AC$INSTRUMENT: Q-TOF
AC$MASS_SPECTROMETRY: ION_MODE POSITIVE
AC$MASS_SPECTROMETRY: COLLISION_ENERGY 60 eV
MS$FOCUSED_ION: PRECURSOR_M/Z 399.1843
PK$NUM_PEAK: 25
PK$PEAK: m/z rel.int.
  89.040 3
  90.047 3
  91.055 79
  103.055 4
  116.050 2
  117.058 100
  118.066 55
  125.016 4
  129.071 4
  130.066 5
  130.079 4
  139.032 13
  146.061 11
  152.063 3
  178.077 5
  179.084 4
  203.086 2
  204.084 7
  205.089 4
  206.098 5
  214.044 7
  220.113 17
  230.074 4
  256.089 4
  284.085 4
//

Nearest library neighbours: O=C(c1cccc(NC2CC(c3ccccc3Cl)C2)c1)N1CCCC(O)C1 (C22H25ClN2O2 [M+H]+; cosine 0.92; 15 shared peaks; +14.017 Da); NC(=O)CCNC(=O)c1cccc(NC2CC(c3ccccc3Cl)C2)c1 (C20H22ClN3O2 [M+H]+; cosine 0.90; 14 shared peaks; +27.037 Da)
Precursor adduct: [M+H]+
Molecular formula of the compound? C23H27ClN2O2
Peak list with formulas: 220.113 C16H14N+, 139.032 C8H8Cl+, 118.066 C8H8N+, 117.058 C8H7N+, 91.055 C7H7+
Give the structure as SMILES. O=C(c1cccc(NC2CC(c3ccccc3Cl)C2)c1)N1CCCC(CO)C1
